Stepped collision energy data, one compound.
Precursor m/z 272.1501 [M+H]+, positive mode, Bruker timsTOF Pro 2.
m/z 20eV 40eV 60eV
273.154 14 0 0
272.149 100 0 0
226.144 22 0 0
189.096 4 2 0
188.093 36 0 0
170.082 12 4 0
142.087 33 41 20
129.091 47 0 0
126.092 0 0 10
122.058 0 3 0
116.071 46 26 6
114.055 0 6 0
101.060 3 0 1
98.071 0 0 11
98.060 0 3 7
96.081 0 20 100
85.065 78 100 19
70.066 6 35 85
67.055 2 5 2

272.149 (C13H22NO5+) rules the low-energy spectrum, and 96.081 (C6H10N+) rules the high-energy one.
Assign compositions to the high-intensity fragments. 226.144 C12H20NO3+, 188.093 C8H14NO4+, 170.082 C8H12NO3+, 142.087 C7H12NO2+, 129.091 C7H13O2+, 116.071 C5H10NO2+, 98.071 C6H10O+, 96.081 C6H10N+
Which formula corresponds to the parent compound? C13H21NO5
Suggested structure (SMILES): CC(OCC1CCCO1)C(=O)N1CCCC1C(=O)O
